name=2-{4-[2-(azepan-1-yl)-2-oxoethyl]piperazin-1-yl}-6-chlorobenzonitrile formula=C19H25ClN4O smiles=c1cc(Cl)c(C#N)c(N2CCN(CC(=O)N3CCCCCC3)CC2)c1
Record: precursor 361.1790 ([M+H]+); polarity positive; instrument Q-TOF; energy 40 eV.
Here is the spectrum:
# MAJOR (30-100%)
191.0380 234.0800
# MODERATE (5-30%)
219.0569
# MINOR (0-5%)
163.0070 206.0501
CCS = 193.3
